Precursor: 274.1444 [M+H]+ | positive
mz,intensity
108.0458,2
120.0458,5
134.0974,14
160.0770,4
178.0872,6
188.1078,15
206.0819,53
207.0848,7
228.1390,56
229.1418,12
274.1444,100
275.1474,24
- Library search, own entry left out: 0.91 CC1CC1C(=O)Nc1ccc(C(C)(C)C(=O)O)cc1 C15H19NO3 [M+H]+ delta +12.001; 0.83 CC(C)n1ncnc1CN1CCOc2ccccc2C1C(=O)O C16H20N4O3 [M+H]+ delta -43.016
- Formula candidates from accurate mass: C9H19N7OS (-0.2 ppm), C11H22F3NOS (-1.1 ppm), C16H19NO3 (+2.3 ppm), C10H21F2NO5 (-6.1 ppm), C11H19F4NO2 (+7.1 ppm); 13 CHNOPSFCl formulas within 10 ppm
- Which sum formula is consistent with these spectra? C16H19NO3
- Which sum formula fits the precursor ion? C16H20NO3+
- What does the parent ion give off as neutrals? CH2O2 (formic acid (or H2O + CO)) to 228.1390
- RDBE: 8
- Proper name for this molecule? 2-[4-(cyclopent-3-ene-1-amido)phenyl]-2-methylpropanoic acid
- Output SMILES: O=C(Nc1ccc(C(C)(C)C(=O)O)cc1)C1CC=CC1
- Which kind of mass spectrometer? Bruker timsTOF Pro 2
- Collision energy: 20 eV
- CCS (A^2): 171.2
